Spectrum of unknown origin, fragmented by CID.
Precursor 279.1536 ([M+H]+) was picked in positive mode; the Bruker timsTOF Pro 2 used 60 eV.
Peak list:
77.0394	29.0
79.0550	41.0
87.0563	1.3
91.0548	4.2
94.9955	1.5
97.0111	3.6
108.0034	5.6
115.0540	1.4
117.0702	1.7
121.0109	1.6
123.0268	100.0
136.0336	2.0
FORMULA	C15H22N2OS
NAME	3-(1-cyclopropylethyl)-1-{2-[(4-methylphenyl)sulfanyl]ethyl}urea
SMILES	Cc1ccc(SCCNC(=O)NC(C)C2CC2)cc1
